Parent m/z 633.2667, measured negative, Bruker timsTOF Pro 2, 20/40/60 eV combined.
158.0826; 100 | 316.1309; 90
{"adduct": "[2M-H]-", "neutral_mass": "317.1376", "formula": "C16H19N3O4", "fragments": "316.1309 C16H18N3O4-, 158.0826 C7H12NO3-", "groups": "carboxylic acid; amide; pyridine; pyrazole", "smiles": "O=C(O)CN(C(=O)Cc1cnn2ccccc12)C1CCOCC1"}
